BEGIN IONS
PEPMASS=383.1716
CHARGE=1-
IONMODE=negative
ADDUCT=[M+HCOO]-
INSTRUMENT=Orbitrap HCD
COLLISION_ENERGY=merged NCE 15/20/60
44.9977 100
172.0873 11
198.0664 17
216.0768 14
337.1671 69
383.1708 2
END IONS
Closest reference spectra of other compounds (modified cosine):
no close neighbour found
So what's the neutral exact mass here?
338.1743
Formulas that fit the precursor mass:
C15H27FO7 (-2.0 ppm), C19H22N4O2 (-2.6 ppm), C12H22N10S (-4.6 ppm), C17H21F3N4 (+4.6 ppm); 20 CHNOPSFCl formulas within 5 ppm
Write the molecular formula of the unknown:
C19H22N4O2
Functional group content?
amide, benzene ring, pyrazole
Canonical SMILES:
Cn1c(=O)c2ccnn2c2ccc(C(=O)NC3CCCCCC3)cc21
Library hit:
N-CYCLOHEPTYL-5-METHYL-4-OXO-4H,5H-PYRAZOLO[1,5-A]QUINOXALINE-7-CARBOXAMIDE
